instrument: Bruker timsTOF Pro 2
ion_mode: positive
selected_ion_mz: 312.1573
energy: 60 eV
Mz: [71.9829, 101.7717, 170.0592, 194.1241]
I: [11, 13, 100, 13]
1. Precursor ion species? [M+Na]+
2. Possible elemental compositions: C17H23NO3 (+1.0 ppm), C15H25F2NS (+1.7 ppm), C12H24ClN5O (+3.9 ppm), C11H24N5O2P (+4.6 ppm), C12H23F4NO2 (+5.5 ppm); 11 CHNOPSFCl formulas within 10 ppm
3. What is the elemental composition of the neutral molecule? C17H23NO3
4. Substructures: amide; methoxy; benzene ring
5. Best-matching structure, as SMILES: COc1ccc2c(c1)C1(CC1)CN(C(=O)CC(C)OC)C2
